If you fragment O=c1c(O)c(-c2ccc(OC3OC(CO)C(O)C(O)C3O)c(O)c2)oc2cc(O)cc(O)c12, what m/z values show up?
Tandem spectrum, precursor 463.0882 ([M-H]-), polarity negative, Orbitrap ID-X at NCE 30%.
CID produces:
151.0037:3[C7H3O4-] 178.9984:4 255.0651:83[C15H11O4-] 300.0257:6[C15H8O7-] 301.0336:100[C15H9O7-] 316.0206:3
